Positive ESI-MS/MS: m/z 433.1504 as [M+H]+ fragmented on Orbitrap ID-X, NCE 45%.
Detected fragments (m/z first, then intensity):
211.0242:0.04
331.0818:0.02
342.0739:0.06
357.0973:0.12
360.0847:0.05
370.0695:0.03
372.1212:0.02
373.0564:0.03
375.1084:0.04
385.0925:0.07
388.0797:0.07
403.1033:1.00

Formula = C22H24O9
Precursor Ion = C22H25O9+
Fragments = 403.1033 C20H19O9+, 385.0925 C20H17O8+, 375.1084 C19H19O8+, 357.0973 C19H17O7+
Rdbe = 11
Np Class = Shikimates and Phenylpropanoids > Flavonoids > Flavonols
Name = Hibiscetin heptamethyl ether
Smiles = COc1cc(-c2oc3c(OC)c(OC)cc(OC)c3c(=O)c2OC)cc(OC)c1OC
Main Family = Rutaceae
